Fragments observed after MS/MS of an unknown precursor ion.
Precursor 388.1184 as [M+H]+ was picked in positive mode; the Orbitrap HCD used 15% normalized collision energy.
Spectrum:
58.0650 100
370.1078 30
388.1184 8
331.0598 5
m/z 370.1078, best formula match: C18H17ClN5O2+. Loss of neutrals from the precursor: H2O (water) to 370.1078. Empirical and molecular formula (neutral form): C18H18ClN5O3. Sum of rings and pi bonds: 12. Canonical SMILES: CC(CO)NC(=O)c1cc(-c2ccc(Cl)cc2)nn(-c2cnn(C)c2)c1=O.
